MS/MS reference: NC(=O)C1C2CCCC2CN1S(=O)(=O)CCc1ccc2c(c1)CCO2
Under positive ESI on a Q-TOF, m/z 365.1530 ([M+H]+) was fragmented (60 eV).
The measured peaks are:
strong (>30%): 91.055 147.081
medium (5-30%): 107.050 117.071 119.086 127.055 128.063 132.058
CCS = 258.6
